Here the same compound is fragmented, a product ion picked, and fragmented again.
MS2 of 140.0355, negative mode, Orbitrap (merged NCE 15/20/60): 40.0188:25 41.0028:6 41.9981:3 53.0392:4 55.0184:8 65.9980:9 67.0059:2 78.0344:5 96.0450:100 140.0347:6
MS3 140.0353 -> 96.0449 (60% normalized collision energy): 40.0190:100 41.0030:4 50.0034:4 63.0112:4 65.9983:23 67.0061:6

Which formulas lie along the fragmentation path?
C6H6NO3- -(CO2)-> C5H6NO-
ADDUCT	[M-H]-
FORMULA	C6H7NO3
SMILES	c1(CC)oncc1C(=O)O
